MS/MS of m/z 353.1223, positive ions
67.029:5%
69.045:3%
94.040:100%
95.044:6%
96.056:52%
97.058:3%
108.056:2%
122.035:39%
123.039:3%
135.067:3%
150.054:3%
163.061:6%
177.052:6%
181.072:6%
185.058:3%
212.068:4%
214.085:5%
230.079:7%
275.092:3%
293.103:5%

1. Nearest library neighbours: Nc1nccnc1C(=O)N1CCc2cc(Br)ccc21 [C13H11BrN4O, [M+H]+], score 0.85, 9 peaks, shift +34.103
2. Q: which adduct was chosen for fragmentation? [M+H]+
3. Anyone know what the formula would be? C16H15F3N4O2
4. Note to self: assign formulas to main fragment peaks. 293.103 C16H13N4O2+; 230.079 C11H11F3NO+; 214.085 C11H11F3N+; 181.072 C7H9N4O2+; 163.061 C7H7N4O+; 122.035 C5H4N3O+; 96.056 C4H6N3+; 94.040 C4H4N3+
5. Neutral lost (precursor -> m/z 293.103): F3H3
6. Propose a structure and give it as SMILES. OC1CC(c2cccc(C(F)(F)F)c2)N(C(=O)c2nccnc2N)C1
7. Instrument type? Bruker timsTOF Pro 2
8. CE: 40 eV
9. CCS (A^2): 173.7
